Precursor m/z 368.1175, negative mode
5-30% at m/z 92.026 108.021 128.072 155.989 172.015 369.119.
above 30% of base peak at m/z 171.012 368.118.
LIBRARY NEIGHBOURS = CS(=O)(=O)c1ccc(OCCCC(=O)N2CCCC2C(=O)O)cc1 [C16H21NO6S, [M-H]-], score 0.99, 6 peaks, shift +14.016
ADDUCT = [M-H]-
FORMULA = C17H23NO6S
FRAGMENTS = 171.012 C7H7O3S-; 155.989 C6H4O3S-; 128.072 C6H10NO2-
RDBE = 7
SMILES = CS(=O)(=O)c1ccc(OCCCC(=O)N2CCCC(C(=O)O)C2)cc1
INSTRUMENT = Bruker timsTOF Pro 2
COLLISION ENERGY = 20/40/60 eV combined
CCS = 194.6
